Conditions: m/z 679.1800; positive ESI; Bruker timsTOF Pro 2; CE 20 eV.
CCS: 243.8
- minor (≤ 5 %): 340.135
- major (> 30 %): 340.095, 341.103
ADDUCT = [2M+H]+
NEUTRAL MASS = 339.0874
FORMULA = C16H18ClNO5
